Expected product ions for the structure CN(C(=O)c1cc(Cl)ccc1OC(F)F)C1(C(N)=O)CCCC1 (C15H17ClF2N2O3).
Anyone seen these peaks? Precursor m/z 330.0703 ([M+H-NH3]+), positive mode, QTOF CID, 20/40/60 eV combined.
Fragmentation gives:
(330.071) 48
(302.076) 598
(282.069) 32
(204.987) 1000
(156.986) 430
(154.990) 265
(128.991) 480
(108.984) 76
Collision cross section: 166.3
